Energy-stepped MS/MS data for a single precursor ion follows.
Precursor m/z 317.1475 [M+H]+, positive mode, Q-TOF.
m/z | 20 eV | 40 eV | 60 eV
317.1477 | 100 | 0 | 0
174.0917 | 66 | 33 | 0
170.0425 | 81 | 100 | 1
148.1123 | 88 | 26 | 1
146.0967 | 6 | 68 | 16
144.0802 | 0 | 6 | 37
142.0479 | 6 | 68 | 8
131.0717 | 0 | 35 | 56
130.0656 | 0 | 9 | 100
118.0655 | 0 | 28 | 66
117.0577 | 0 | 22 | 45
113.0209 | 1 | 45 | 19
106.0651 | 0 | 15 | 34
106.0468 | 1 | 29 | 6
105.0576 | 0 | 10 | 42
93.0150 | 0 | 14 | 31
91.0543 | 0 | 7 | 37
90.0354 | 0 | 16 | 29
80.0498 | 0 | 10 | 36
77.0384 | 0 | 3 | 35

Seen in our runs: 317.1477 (C15H20F3N2O2+) tops the low-energy scan, 130.0656 (C9H8N+) tops the high-energy scan.
FRAGMENTS	174.0917 C11H12NO+; 170.0425 C5H7F3NO2+; 148.1123 C10H14N+; 146.0967 C10H12N+; 144.0802 C10H10N+; 142.0479 C4H7F3NO+; 130.0656 C9H8N+; 118.0655 C8H8N+
FORMULA	C15H19F3N2O2
NAME	2,5-dicyclopropyl-N-methyl-N-(3,3,3-trifluoro-2-hydroxypropyl)-1H-pyrrole-3-carboxamide
SMILES	CN(CC(O)C(F)(F)F)C(=O)c1cc(C2CC2)[nH]c1C1CC1
